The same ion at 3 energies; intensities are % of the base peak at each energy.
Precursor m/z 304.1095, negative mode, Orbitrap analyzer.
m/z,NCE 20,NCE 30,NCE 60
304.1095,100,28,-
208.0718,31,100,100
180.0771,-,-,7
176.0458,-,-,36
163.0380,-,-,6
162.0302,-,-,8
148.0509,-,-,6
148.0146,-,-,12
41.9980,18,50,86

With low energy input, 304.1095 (C15H15FN3O3-) is the prominent product ion; with high energy input, 208.0718 (C9H10N3O3-) is.
Which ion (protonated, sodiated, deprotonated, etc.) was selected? [M-H]-
Peak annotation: 208.0718 C9H10N3O3-; 176.0458 C8H6N3O2-; 148.0146 C6H2N3O2-; 41.9980 CNO-
What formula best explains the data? C15H16FN3O3
Structure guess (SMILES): COCCN1CC2=C(C1=O)C(c1ccccc1F)NC(=O)N2
